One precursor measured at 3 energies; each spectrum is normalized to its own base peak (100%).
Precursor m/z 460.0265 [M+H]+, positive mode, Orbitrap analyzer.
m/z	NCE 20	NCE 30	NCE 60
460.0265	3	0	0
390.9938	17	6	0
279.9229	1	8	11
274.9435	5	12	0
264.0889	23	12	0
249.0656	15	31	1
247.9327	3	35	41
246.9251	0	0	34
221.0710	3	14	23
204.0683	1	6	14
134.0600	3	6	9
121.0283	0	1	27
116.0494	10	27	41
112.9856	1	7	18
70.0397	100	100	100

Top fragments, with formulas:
390.9938 C16H12IN2O2+; 246.9251 C7H4IO2+; 116.0494 C8H6N+; 70.0397 C2H4N3+
Neutral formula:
C18H14IN5O2
SMILES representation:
COc1cc(C=Nn2cnnc2)cc(I)c1OCc1ccccc1C#N
